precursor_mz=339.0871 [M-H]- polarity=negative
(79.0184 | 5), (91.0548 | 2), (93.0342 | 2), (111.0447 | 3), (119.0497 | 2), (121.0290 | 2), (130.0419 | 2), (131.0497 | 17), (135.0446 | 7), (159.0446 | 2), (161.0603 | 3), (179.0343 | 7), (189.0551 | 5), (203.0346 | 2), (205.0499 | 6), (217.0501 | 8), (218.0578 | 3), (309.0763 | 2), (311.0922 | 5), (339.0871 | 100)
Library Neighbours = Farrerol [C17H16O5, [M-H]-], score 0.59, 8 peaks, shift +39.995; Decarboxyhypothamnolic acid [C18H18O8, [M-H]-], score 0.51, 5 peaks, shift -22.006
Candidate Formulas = C19H16O6 (-0.9 ppm), C15H12F4N4O (-1.0 ppm), C11H21Cl2F3N2O2 (+3.4 ppm), C13H25O4PS2 (+3.5 ppm); 47 CHNOPSFCl formulas within 5 ppm
Formula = C19H16O6
Np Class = Polyketides > Chromanes > Chromones
Name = Methylophiopogonone A
Smiles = Cc1c(O)c(C)c2occ(Cc3ccc4c(c3)OCO4)c(=O)c2c1O
Reported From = Ophiopogon japonicus
Instrument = Orbitrap ID-X
Collision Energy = stepped or merged NCE 20/60
